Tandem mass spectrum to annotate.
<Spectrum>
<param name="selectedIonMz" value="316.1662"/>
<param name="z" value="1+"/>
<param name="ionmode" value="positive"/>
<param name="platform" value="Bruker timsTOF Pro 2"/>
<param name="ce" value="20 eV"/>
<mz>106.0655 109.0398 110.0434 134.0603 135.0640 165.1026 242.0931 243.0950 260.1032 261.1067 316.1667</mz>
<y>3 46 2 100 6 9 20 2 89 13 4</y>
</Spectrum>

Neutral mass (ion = [M+H]+): 316.1662 - 1.0073 = 315.1589 Da.
Q: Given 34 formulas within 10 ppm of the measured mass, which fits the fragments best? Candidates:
C10H21N9OS -0.2 ppm, 61%
C17H21N3O3 +2.0 ppm, 94%
C12H22ClN7O +4.7 ppm, 92%
C11H22N7O2P +5.3 ppm, 92%
Most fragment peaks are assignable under C17H21N3O3, so it is kept (+2.0 ppm, RDBE 9).
Reading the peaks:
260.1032 C13H14N3O3+, loss of butene (C4H8)
242.0931 C13H12N3O2+, loss of C4H10O
165.1026 C9H13N2O+, loss of C8H9NO2
134.0603 C8H8NO+, loss of C9H14N2O2
109.0398 C5H5N2O+, loss of C12H17NO2
Product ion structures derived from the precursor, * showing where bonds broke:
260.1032 *n1nc(C(=O)Nc2ccc(C)c(C(=O)O)c2)cc1C
242.0931 *C(=O)c1cc(NC(=O)c2cc(C)n(*)n2)ccc1C
165.1026 *C(=O)c1cc(C)n(C(C)(C)C)n1
109.0398 *C(=O)c1cc(C)n(*)n1
Thus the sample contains 5-(1-tert-butyl-5-methyl-1H-pyrazole-3-amido)-2-methylbenzoic acid (C17H21N3O3), drawn as c1(C)cc(C(=O)Nc2ccc(C)c(C(=O)O)c2)nn1C(C)(C)C.
